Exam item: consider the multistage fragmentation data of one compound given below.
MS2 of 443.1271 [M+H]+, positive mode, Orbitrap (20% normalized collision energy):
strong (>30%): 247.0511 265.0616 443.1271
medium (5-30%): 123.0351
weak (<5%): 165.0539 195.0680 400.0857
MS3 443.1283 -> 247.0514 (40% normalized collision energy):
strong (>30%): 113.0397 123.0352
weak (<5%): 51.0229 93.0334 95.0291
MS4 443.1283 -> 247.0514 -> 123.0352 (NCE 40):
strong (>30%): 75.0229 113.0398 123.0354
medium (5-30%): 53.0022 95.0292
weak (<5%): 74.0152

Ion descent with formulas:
C22H21ClFN4O3+ -(C10H13ClN2)-> C12H8FN2O3+
- Which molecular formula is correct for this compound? C22H20ClFN4O3
- Structure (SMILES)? COc1cc(=O)n(-c2ccc(F)cc2)nc1C(=O)N1CCN(c2cccc(Cl)c2)CC1
